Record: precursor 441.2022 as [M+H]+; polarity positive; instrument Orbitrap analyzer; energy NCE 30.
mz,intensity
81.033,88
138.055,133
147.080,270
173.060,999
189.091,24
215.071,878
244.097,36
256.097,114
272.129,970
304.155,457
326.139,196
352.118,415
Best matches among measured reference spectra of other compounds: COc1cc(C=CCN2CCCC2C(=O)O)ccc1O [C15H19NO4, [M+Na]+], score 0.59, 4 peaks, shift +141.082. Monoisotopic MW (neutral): 440.1947. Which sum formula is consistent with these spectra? C24H28N2O6.
